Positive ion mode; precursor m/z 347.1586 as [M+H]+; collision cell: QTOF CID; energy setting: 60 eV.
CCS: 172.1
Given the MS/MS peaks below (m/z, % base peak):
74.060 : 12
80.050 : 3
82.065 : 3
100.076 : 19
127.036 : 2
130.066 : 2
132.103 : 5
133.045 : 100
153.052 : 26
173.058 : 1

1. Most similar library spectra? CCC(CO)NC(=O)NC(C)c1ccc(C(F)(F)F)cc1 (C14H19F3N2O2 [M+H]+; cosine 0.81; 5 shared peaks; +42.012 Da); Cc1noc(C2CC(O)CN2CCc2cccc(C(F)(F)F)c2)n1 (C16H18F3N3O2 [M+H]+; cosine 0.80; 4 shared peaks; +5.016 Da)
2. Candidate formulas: C17H25F2O3P (+1.1 ppm), C11H25ClF2N6S (-1.4 ppm), C16H21F3N2O3 (+2.6 ppm); 67 CHNOPSFCl formulas within 10 ppm
3. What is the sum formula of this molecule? C16H21F3N2O3
4. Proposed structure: COCC1CN(C(=O)NC(C)c2ccccc2C(F)(F)F)CCO1
5. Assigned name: 2-(methoxymethyl)-N-{1-[2-(trifluoromethyl)phenyl]ethyl}morpholine-4-carboxamide
